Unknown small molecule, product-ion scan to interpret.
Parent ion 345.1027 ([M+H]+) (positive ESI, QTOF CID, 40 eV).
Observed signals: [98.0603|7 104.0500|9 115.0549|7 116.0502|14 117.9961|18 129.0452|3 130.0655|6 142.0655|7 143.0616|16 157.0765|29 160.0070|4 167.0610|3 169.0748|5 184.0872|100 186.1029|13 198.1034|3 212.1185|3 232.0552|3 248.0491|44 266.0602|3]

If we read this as [M+H]+, the neutral should be 345.1027 - 1.0073 = 344.0954 Da.
93 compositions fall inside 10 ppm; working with C16H16N4O3S (+3.2 ppm; RDBE 11).
Product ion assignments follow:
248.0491 C11H10N3O2S+, loss of C5H7NO
186.1029 C11H12N3+, loss of C5H5NO3S
184.0872 C11H10N3+, loss of C5H7NO3S
160.0070 C5H6NO3S+, loss of C11H11N3
157.0765 C10H9N2+, loss of C6H8N2O3S
117.9961 C3H4NO2S+, loss of C13H13N3O
98.0603 C5H8NO+, loss of C11H9N3O2S
Substructure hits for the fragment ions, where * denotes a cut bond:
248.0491 *S(=O)(=O)Nc1ncc(C)c(-c2ccccc2)n1
186.1029 *Nc1ncc(C)c(-c2ccccc2)n1
184.0872 *Nc1ncc(C)c(-c2ccccc2)n1
160.0070 *S(=O)(=O)c1c(C)noc1C
Candidate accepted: Cc1cnc(NS(=O)(=O)c2c(C)noc2C)nc1-c1ccccc1, C16H16N4O3S.
